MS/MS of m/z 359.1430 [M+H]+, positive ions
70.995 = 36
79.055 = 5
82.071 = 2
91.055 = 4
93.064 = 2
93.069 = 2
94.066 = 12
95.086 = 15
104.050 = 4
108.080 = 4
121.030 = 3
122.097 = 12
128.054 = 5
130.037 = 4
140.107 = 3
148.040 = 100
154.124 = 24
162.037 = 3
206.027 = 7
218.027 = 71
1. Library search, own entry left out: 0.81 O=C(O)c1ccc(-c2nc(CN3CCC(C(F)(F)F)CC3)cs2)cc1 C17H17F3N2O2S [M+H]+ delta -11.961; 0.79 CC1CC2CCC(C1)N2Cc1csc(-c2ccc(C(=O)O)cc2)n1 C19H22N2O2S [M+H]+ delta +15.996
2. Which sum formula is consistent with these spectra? C19H22N2O3S
3. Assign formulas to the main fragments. 218.027 C11H8NO2S+, 154.124 C9H16NO+, 122.097 C8H12N+, 95.086 C7H11+, 94.066 C6H8N+
4. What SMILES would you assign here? O=C(O)c1ccc(-c2nc(CN3CC4CCC(O)CC4C3)cs2)cc1
5. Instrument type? Bruker timsTOF Pro 2
6. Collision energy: 60 eV
7. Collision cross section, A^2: 192.2
